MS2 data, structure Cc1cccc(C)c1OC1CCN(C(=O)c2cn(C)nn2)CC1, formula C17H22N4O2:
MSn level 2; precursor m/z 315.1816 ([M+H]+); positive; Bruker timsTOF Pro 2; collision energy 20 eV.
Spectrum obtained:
>30%: 82.066	84.045	137.108	193.109	204.103	315.182. 5-30%: 135.081	204.139.
CCS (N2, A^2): 176.9
